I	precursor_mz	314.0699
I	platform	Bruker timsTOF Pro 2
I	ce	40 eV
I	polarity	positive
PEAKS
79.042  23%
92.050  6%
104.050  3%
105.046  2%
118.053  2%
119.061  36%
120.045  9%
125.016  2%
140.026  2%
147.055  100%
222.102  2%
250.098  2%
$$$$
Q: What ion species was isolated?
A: [M+H]+
Q: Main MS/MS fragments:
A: 147.055 C8H7N2O+; 119.061 C7H7N2+; 79.042 C5H5N+
Q: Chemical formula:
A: C16H12ClN3O2
Q: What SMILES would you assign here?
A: Cc1ccc(Cl)cc1NC(=O)c1cc(-c2ccncc2)on1
